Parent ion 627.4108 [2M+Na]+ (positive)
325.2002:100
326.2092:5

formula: C17H26N4O
instrument: Bruker timsTOF Pro 2
collision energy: 60 eV
ccs: 255.5
